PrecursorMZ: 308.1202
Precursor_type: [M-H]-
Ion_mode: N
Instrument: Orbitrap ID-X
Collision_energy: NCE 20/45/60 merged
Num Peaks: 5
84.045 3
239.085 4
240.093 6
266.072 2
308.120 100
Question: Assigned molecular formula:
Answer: C18H16FN3O
Question: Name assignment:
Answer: N-[2-(4-fluorophenyl)-7-methylimidazo[1,2-a]pyridin-3-yl]cyclopropanecarboxamide
Question: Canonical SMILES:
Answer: Cc1ccn2c(NC(=O)C3CC3)c(-c3ccc(F)cc3)nc2c1
